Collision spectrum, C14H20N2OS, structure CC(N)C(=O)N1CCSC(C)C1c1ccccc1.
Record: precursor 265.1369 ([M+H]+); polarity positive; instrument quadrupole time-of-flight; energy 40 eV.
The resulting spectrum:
intense [30-100%]: 104.017 [C3H6NOS+], 149.043 [C9H9S+] | moderate [5-30%]: 72.045 [C3H6NO+], 105.070 [C8H9+], 116.062 [C9H8+], 117.070 [C9H9+], 134.020 [C8H6S+]
Collision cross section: 161.4
